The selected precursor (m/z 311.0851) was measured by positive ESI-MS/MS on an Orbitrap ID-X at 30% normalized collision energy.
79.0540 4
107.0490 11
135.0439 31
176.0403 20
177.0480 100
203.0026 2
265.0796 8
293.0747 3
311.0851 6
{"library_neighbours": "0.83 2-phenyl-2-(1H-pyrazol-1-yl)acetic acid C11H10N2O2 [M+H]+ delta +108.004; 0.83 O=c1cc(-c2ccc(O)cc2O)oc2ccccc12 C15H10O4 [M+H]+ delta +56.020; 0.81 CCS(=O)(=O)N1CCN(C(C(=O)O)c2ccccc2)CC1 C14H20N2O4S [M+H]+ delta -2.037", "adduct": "[M+H]+", "candidate_formulas": "C17H14N2O2S (+0.7 ppm), C7H18ClF2N4O3P (+1.7 ppm), C12H9F3N6O (-3.8 ppm); 34 CHNOPSFCl formulas within 5 ppm", "formula": "C17H14N2O2S", "groups": "carboxylic acid, thioether, benzene ring", "smiles": "Cc1nnc(SC(C(=O)O)c2ccccc2)c2ccccc12"}
